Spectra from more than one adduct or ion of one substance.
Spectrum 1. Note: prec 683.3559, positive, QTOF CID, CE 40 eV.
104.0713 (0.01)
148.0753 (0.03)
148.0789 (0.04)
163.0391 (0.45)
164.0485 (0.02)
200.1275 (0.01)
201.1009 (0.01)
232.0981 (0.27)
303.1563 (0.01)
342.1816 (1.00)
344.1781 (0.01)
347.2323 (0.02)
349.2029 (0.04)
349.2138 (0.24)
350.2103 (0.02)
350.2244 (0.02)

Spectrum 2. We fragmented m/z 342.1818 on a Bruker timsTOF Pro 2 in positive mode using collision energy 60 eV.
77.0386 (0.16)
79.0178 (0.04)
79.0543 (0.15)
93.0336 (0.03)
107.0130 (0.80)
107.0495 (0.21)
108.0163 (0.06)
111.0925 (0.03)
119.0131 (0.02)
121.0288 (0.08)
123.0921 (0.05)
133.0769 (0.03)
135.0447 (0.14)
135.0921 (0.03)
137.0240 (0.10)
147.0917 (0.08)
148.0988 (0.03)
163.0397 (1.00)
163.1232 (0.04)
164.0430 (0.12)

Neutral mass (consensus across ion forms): 341.1743 from 683.3559 as [2M+H]+; 341.1745 from 342.1818 as [M+H]+
Suggest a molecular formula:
C19H23N3O3
Main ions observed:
from the [M+H]+ precursor, 163.0397 C9H7O3+; 107.0495 C7H7O+; 107.0130 C6H3O2+; 79.0543 C6H7+; 77.0386 C6H5+
Assigned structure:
Cc1nn(C)c(C)c1C1CCCN1C(=O)c1cccc2c1OCCO2
Assigned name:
4-[1-(2,3-dihydro-1,4-benzodioxine-5-carbonyl)pyrrolidin-2-yl]-1,3,5-trimethyl-1H-pyrazole
